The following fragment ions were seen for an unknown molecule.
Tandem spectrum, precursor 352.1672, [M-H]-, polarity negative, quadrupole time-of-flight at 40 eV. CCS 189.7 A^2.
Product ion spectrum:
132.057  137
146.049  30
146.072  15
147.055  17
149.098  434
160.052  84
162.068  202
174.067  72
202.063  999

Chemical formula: C20H23N3O3
Substructures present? amide, lactam, benzene ring, pyridine
Structure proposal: CCC(C)c1ccccc1OCC(=O)N1CC(=O)Nc2c(C)ccnc21
